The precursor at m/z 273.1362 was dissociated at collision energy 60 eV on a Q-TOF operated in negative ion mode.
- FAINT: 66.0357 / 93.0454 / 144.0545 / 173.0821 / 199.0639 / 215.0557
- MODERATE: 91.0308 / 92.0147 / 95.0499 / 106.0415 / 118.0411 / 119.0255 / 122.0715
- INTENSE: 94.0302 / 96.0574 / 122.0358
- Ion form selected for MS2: [M-H]-
- Monoisotopic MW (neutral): 274.1430
- What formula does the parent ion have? C14H17N4O2-
- MS2 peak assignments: 122.0358 C5H4N3O-; 96.0574 C4H6N3-; 94.0302 C5H4NO-
- Ion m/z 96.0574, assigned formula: C4H6N3-
- What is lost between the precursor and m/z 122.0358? C9H13NO
- So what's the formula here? C14H18N4O2
- rdbe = 8
- Identify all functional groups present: amide; phenol; pyridine; pyrazole
- Compound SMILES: Oc1ncccc1C(=O)Nc1cc(C)nn1C(C)(C)C
